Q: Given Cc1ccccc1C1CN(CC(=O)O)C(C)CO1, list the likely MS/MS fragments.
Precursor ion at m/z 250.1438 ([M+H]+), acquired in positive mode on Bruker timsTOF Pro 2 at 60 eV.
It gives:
Mid [5–30 %]: [77.040 [C6H5+], 79.055 [C6H7+], 103.055 [C8H7+], 119.086 [C9H11+], 128.063 [C10H8+], 144.082 [C10H10N+]]
High [> 30 %]: [91.055 [C7H7+], 105.071 [C8H9+], 115.055 [C9H7+], 117.069 [C9H9+], 130.066 [C9H8N+], 131.074 [C9H9N+]]
